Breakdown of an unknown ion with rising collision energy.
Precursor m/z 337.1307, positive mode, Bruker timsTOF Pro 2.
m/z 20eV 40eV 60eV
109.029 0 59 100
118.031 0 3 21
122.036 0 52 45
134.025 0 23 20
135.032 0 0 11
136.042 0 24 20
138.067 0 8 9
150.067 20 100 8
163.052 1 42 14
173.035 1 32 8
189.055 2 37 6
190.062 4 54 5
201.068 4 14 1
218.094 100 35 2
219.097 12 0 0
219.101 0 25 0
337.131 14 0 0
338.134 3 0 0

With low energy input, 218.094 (C11H12N3O2+) is the prominent product ion; with high energy input, 109.029 (C6H5O2+) is.
adduct	[M+H]+
fragments	218.094 C11H12N3O2+, 201.068 C11H9N2O2+, 190.062 C9H8N3O2+, 173.035 C9H5N2O2+, 150.067 C7H8N3O+, 122.036 C5H4N3O+, 118.031 C7H4NO+, 109.029 C6H5O2+
formula	C18H16N4O3
smiles	C(C)n1cc(NC(=O)c2occc2COc2cccc(C#N)c2)cn1
name	3-[(3-cyanophenoxy)methyl]-N-(1-ethyl-1H-pyrazol-4-yl)furan-2-carboxamide
